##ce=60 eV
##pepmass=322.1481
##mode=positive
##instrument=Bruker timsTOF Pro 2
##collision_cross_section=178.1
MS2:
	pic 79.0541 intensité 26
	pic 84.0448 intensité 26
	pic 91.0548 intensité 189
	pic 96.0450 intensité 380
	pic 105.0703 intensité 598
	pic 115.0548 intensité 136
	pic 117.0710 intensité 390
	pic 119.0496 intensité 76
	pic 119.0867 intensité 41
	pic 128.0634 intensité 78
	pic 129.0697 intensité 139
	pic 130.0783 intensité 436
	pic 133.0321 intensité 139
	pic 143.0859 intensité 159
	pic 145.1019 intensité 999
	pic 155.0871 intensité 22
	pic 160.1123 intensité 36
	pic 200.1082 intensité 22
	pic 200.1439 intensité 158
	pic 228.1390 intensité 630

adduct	[M+H]+
formula	C17H23NO3S
smiles	Cc1ccccc1C1CCN(C(=O)CC2CCS(=O)(=O)C2)C1
name	3-{2-[3-(2-methylphenyl)pyrrolidin-1-yl]-2-oxoethyl}-1lambda6-thiolane-1,1-dione
